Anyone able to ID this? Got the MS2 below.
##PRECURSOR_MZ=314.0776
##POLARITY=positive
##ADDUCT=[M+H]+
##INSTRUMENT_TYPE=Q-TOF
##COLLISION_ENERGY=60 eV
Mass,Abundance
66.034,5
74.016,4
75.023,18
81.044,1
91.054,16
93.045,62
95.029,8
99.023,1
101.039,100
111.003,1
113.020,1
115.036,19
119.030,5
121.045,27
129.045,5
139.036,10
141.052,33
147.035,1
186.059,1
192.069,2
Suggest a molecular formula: C13H13F2N3O2S
Compound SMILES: CC(Nc1ncccc1S(N)(=O)=O)c1ccc(F)c(F)c1
